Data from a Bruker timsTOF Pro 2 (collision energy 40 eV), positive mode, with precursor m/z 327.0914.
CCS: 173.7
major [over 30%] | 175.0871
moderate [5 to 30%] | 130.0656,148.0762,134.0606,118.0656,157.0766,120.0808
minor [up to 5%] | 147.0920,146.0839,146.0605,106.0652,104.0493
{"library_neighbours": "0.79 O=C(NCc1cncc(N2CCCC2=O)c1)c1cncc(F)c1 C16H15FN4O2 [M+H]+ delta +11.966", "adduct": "[M+H]+", "formula": "C16H14N4O2S", "precursor_ion": "C16H15N4O2S+", "fragments": "175.0871 C10H11N2O+; 148.0762 C9H10NO+; 130.0656 C9H8N+", "smiles": "O=C1NCCN(Cc2nc(-c3cccs3)no2)c2ccccc21", "name": "1-{[3-(thiophen-2-yl)-1,2,4-oxadiazol-5-yl]methyl}-2,3,4,5-tetrahydro-1H-1,4-benzodiazepin-5-one"}
